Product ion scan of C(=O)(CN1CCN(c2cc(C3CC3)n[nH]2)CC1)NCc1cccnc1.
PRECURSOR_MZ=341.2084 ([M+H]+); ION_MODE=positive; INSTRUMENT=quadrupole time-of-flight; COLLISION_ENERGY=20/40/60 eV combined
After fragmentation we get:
{124.088, 50} C6H10N3+
{134.072, 50} C7H8N3+
{150.104, 119} C8H12N3+
{162.103, 96} C9H12N3+
{175.099, 126} C9H11N4+
{190.122, 361}
{205.145, 507} C11H17N4+
{341.209, 1000} C18H25N6O+
Collision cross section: 181.1
